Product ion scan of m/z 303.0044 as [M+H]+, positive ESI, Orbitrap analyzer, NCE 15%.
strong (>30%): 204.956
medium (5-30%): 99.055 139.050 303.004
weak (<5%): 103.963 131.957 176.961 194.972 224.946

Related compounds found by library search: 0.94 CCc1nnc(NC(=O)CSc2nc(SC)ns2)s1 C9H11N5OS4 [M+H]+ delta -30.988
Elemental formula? C9H10N4O2S3
What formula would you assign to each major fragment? 204.956 C5H5N2OS3+, 139.050 C6H7N2O2+, 99.055 C4H7N2O+
Give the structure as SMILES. CSc1nsc(SCC(=O)Nc2cc(C)on2)n1
